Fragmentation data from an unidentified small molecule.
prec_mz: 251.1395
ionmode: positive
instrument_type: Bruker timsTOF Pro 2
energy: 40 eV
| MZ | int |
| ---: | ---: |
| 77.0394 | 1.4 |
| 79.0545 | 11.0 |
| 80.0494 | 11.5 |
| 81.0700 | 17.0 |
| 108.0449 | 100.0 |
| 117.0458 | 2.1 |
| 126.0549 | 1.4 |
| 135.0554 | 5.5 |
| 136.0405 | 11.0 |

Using [M+H]+, the arithmetic 251.1395 - 1.0073 gives 250.1322 Da for M.
Note: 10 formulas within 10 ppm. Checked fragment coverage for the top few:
C13H18N2O3 +1.9 ppm, 100%
C7H19N6O2P +6.0 ppm, 29%
C11H15FN6 -8.0 ppm, 92%
m/z 136.0405 fits C7H6NO2+ from C13H18N2O3 but has no sub-formula in C11H15FN6.
Fragment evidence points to C13H18N2O3; deviation +1.9 ppm, 6 rings plus double bonds.
How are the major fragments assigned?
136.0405 C7H6NO2+, loss of C6H13NO
135.0554 C7H7N2O+, loss of C6H12O2
108.0449 C6H6NO+, loss of C7H13NO2
81.0700 C6H9+, loss of C7H10N2O3
80.0494 C5H6N+, loss of C8H13NO3
79.0545 C6H7+, loss of C7H12N2O3
Parts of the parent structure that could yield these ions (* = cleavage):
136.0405 *C(=O)c1cc(C)cc(O)n1
135.0554 *NC(=O)c1cc(C)cc(*)n1
108.0449 *c1cc(C)cc(O)n1
81.0700 *C1CC(*)C1(C)C
Identified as 6-hydroxy-N-(3-hydroxy-2,2-dimethylcyclobutyl)-4-methylpyridine-2-carboxamide (C13H18N2O3); SMILES: OC1CC(NC(=O)c2cc(C)cc(O)n2)C1(C)C
